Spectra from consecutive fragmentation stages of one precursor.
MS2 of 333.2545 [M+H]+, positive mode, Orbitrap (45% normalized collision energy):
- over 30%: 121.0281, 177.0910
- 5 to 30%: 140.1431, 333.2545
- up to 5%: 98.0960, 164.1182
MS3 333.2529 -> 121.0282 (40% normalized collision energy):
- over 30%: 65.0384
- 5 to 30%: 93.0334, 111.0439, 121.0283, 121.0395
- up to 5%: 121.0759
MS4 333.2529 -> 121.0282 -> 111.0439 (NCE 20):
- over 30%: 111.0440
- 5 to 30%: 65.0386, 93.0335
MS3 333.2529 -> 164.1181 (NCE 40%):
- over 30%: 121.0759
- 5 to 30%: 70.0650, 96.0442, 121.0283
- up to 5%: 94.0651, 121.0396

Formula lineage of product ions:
C20H33N2O2+ -(C13H28N2)-> C7H5O2+
Q: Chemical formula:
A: C20H32N2O2
Q: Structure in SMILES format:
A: CCCCOc1ccc(C(=O)NCC2CCN(C(C)C)CC2)cc1
